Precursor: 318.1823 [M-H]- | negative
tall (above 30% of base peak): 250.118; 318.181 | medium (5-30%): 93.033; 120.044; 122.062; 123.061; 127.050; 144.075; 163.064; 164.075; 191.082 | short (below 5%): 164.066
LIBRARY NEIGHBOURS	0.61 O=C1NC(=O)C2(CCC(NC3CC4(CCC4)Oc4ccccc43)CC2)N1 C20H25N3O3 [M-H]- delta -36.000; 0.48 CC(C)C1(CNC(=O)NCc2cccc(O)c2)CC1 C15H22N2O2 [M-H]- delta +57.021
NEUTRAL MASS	319.1896
FORMULA	C17H25N3O3
NAME	2-[(carbamoylmethyl)(methyl)amino]-N-{[2-(cyclopentyloxy)phenyl]methyl}acetamide
SMILES	CN(CC(N)=O)CC(=O)NCc1ccccc1OC1CCCC1
INSTRUMENT	Bruker timsTOF Pro 2
COLLISION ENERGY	20/40/60 eV combined
CCS	179.3
